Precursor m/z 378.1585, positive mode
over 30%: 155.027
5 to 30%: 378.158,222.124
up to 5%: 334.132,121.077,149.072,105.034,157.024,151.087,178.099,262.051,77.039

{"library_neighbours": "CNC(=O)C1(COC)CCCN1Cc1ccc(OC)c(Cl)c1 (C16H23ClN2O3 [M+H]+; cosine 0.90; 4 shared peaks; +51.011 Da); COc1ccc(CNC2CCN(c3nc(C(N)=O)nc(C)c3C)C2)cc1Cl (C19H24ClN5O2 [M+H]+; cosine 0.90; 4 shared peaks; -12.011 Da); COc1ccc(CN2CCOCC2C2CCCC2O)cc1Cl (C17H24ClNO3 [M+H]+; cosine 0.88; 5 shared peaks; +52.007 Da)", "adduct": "[M+H]+", "neutral_mass": "377.1506", "formula": "C19H24ClN3O3", "fragments": "334.132 C17H21ClN3O2+, 222.124 C11H16N3O2+, 155.027 C8H8ClO+, 121.077 C7H9N2+", "smiles": "c1(CN(C)C(=O)c2c3c(nn2C)C(C)OC(C)C3)ccc(OC)c(Cl)c1", "instrument": "Bruker timsTOF Pro 2", "collision_energy": "40 eV", "ccs": "187.1"}
